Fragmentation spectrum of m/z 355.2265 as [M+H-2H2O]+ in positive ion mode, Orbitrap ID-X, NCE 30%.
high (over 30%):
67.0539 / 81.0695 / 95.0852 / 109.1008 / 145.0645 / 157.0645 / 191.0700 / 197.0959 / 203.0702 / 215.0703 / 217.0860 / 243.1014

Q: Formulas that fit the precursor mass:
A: C23H34O5 (-0.7 ppm), C18H34F4O4 (+2.6 ppm), C14H28F2N10O (-3.1 ppm), C16H31F5N4O (-3.7 ppm); 18 CHNOPSFCl formulas within 5 ppm
Q: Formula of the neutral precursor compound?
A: C23H34O5
Q: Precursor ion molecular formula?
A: C23H31O3+
Q: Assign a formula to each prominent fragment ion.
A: 243.1014 C15H15O3+, 215.0703 C13H11O3+, 203.0702 C12H11O3+, 95.0852 C7H11+, 81.0695 C6H9+
Q: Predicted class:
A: Benzenoids > Benzene and substituted derivatives > Phenoxyacetic acid derivatives
Q: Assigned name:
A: Treprostinil
Q: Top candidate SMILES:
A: c1ccc2c(c1OCC(=O)O)CC1CC(O)C(CCC(O)CCCCC)C1C2
